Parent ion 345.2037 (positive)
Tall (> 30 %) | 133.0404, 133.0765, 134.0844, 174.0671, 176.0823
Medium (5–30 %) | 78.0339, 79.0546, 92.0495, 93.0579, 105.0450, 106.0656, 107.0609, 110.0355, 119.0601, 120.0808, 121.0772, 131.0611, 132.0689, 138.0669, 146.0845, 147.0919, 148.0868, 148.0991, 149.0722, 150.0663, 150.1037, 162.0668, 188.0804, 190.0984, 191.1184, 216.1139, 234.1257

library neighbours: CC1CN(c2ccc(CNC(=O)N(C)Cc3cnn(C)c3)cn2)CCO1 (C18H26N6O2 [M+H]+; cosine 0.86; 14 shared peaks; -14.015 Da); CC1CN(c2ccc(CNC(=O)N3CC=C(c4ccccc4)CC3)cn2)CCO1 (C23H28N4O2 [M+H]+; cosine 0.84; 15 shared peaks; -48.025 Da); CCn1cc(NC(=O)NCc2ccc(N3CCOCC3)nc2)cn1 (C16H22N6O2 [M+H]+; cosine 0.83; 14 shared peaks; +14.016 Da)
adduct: [M+H]+
candidate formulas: C9H26ClFN10O (+0.2 ppm), C17H24N6O2 (+1.0 ppm), C14H25FN6O3 (-2.3 ppm), C10H29FN8S2 (+6.9 ppm), C17H26F6 (+7.4 ppm); 36 CHNOPSFCl formulas within 10 ppm
formula: C17H24N6O2
smiles: CCn1cc(NC(=O)NCc2ccc(N3CCOC(C)C3)nc2)cn1
name: 3-(1-ethyl-1H-pyrazol-4-yl)-1-{[6-(2-methylmorpholin-4-yl)pyridin-3-yl]methyl}urea
instrument: Bruker timsTOF Pro 2
collision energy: 60 eV
ccs: 195.2
